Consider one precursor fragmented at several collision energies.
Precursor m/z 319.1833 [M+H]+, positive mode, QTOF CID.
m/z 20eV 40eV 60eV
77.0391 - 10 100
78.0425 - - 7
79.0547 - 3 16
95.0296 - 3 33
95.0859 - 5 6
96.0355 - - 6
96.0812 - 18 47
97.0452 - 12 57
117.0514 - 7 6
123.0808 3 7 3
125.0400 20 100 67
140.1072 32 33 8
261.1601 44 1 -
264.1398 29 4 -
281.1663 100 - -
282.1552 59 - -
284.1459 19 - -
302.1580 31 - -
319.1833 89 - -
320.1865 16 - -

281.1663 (C15H22FN2O2+) dominates at low energy and 77.0391 (C6H5+) at high energy.
Question: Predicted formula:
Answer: C15H24F2N2O3
Question: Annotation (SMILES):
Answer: NC(=O)CC1CCCN(C(=O)C(F)(F)C2(O)CCCC2)CC1
Question: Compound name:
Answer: 2-{1-[2,2-difluoro-2-(1-hydroxycyclopentyl)acetyl]azepan-4-yl}acetamide
